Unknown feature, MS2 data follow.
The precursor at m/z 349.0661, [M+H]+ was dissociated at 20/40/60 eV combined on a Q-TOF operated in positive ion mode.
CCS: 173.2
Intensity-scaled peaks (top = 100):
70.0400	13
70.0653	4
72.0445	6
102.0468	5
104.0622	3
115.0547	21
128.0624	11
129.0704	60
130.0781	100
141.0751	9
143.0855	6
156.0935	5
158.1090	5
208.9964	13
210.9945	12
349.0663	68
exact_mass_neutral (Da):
348.0586
Annotated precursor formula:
C15H18BrN4O+
Annotated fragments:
208.9964 C10H10Br+; 130.0781 C10H10+; 129.0704 C10H9+; 128.0624 C10H8+; 72.0445 C3H6NO+; 70.0653 C4H8N+; 70.0400 C2H4N3+
Propose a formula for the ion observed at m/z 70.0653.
C4H8N+
Which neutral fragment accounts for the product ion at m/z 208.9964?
C5H8N4O
Best-fit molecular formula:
C15H17BrN4O
How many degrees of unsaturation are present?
9
Does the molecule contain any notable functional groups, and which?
amide; benzene ring; aryl bromide
Resolved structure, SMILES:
CC(C(=O)NC1(c2ccccc2Br)CCC1)n1cncn1
Which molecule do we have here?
N-[1-(2-bromophenyl)cyclobutyl]-2-(1H-1,2,4-triazol-1-yl)propanamide
